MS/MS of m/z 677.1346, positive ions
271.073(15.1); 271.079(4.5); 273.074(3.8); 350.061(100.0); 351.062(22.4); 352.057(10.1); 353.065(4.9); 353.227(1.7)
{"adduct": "[2M+Na]+", "formula": "C13H17N3O3S2", "instrument": "Bruker timsTOF Pro 2", "collision_energy": "stepped 20/40/60 eV", "ccs": "229.3"}
